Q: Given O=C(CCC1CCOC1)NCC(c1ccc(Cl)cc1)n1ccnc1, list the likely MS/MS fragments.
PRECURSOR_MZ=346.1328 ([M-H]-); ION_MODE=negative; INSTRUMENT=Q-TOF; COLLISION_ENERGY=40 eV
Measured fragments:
Abundant (above 30% of base peak) at m/z 111.0010 191.0380.
Less abundant (5-30%) at m/z 67.0304 155.0619.
Collision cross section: 185.1
